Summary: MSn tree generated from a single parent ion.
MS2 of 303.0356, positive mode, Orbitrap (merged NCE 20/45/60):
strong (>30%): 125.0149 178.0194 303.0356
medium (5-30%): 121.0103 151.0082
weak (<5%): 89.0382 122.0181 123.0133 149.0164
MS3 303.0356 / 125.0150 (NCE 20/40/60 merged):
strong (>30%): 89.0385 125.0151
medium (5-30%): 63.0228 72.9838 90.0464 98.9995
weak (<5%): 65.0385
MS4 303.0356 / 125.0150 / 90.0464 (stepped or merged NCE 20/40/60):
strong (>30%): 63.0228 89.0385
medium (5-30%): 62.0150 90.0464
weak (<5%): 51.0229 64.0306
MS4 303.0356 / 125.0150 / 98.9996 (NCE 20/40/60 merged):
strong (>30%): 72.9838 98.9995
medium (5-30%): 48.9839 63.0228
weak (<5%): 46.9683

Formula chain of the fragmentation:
C15H12ClN2OS+, minus C8H6N2OS gives C7H6Cl+, minus Cl gives C7H6+
C15H12ClN2OS+, minus C8H6N2OS gives C7H6Cl+, minus C2H2 gives C5H4Cl+
Anyone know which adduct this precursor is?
[M+H]+
Which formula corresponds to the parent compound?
C15H11ClN2OS
Translate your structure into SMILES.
Clc1cccc(CSc2ccc(-c3ccco3)nn2)c1
